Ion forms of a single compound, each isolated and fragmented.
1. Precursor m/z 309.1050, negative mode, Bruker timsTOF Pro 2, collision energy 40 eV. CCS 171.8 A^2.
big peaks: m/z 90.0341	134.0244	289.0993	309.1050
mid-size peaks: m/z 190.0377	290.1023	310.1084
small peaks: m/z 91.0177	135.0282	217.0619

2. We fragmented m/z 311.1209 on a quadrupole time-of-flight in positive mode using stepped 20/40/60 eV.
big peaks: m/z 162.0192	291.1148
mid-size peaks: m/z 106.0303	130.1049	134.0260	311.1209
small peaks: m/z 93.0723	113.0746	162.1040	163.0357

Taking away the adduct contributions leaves 310.1123 from 309.1050 as [M-H]-, 310.1136 from 311.1209 as [M+H]+.
FORMULA	C15H16F2N2O3
FRAGMENTS	from the [M-H]- precursor, 289.0993 C15H14FN2O3-, 217.0619 C11H9N2O3-, 190.0377 C9H6N2O3-, 134.0244 C7H4NO2-, 90.0341 C6H4N-
SMILES	O=C(NCC1CCC(F)(F)CC1)c1cccc2oc(=O)[nH]c12
